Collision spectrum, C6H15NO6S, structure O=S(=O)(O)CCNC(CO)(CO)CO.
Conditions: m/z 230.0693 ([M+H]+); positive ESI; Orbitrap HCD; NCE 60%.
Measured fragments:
42.034=58 [C2H4N+]
44.049=321 [C2H6N+]
56.049=1000 [C3H6N+]
57.033=375 [C3H5O+]
68.049=74 [C4H6N+]
82.065=27 [C5H8N+]
108.011=181 [C2H6NO2S+]
108.995=25 [C2H5O3S+]
120.011=282 [C3H6NO2S+]
126.022=125 [C2H8NO3S+]
138.022=224 [C3H8NO3S+]
164.038=21 [C5H10NO3S+]
